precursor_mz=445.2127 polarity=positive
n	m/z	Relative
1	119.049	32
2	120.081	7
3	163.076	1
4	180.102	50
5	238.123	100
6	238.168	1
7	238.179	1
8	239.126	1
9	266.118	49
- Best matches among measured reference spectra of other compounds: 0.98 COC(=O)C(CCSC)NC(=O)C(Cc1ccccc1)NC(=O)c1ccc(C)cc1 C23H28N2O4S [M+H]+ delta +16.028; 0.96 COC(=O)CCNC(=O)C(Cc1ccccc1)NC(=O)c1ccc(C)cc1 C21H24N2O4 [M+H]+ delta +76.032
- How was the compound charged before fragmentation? [M+H]+
- What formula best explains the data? C27H28N2O4
- Calculated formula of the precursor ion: C27H29N2O4+
- Do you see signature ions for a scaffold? 120.081 = phenylalanine immonium
- List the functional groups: ester; amide; methoxy; benzene ring
- Elucidated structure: COC(=O)C(Cc1ccccc1)NC(=O)C(Cc1ccccc1)NC(=O)c1ccc(C)cc1
- Instrument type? Orbitrap ID-X
- Collision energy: NCE 20
